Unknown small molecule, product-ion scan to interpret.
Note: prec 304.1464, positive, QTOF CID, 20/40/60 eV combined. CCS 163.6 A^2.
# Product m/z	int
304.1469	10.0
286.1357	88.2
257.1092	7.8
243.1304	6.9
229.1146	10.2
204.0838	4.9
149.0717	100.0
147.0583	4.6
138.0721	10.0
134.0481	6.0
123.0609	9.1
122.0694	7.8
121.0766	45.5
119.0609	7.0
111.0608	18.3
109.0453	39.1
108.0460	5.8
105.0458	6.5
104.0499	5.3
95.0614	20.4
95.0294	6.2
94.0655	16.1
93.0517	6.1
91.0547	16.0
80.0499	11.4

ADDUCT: [M+H]+
FORMULA: C16H18FN3O2
SMILES: Cn1cc(C2CC2C(=O)NCc2ccc(CO)c(F)c2)cn1
